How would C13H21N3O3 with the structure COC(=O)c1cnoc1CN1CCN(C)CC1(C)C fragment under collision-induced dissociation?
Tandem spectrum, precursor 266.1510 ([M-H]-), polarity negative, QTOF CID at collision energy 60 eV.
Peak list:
65.9996 100 C3NO-
81.0231 2 C4H3NO-
95.0018 26 C4HNO2-
109.0153 2 C5H3NO2-
124.0033 21 C5H2NO3-
CCS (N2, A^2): 168.3
